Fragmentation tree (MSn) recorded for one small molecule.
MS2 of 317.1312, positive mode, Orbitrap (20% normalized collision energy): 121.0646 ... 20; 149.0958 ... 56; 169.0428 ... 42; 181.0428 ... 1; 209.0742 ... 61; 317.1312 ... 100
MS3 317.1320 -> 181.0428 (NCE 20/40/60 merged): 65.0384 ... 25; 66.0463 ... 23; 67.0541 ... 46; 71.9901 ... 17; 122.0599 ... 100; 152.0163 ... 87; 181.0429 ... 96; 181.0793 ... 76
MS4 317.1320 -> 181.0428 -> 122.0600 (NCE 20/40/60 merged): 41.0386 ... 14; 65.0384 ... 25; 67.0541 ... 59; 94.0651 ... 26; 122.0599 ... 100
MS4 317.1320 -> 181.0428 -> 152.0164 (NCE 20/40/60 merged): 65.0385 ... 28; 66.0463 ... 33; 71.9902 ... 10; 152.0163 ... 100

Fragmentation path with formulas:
C17H21N2O2S+ -(C9H12O)-> C8H9N2OS+ -(CHNS)-> C7H8NO+
C17H21N2O2S+ -(C9H12O)-> C8H9N2OS+ -(CH3N)-> C7H6NOS+
1. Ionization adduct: [M+H]+
2. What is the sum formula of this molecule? C17H20N2O2S
3. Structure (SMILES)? Cc1ccc(OCCCSc2nc(=O)c3c([nH]2)CCC3)cc1
